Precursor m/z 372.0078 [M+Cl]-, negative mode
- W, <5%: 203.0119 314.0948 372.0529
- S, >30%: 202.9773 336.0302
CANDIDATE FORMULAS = C15H13Cl2N3O2 (-0.2 ppm), C11H16NO7PS (-0.3 ppm), C12H16ClNO6S (-0.9 ppm), C7H17Cl2N5O4S (+1.7 ppm), C19H12FNS2 (-3.3 ppm); 50 CHNOPSFCl formulas within 5 ppm
FORMULA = C15H13Cl2N3O2
FRAGMENTS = 336.0302 C15H12Cl2N3O2-
GROUPS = amide, urea, benzene ring, aryl chloride
SMILES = Cc1cccc(NC(=O)NNC(=O)c2ccc(Cl)c(Cl)c2)c1
INSTRUMENT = Orbitrap ID-X
COLLISION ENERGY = NCE 20
